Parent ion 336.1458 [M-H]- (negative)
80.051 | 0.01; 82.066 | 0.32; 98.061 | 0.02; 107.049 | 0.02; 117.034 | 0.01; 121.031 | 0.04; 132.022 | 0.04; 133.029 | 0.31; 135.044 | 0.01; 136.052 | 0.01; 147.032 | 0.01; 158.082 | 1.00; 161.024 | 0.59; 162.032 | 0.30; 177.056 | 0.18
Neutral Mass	337.1525
Candidate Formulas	C13H20ClN9 (+0.2 ppm), C13H19F4N5O (+1.5 ppm), C17H23NO6 (+1.6 ppm), C14H24FNO7 (-1.8 ppm), C13H24F5NOS (+9.5 ppm); 37 CHNOPSFCl formulas within 10 ppm
Formula	C17H23NO6
Name	1-[2-(2,6-dimethoxyphenyl)acetyl]-2-(methoxymethyl)pyrrolidine-2-carboxylic acid
Smiles	COCC1(C(=O)O)CCCN1C(=O)Cc1c(OC)cccc1OC
Instrument	Bruker timsTOF Pro 2
Collision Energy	40 eV
Ccs	178.1
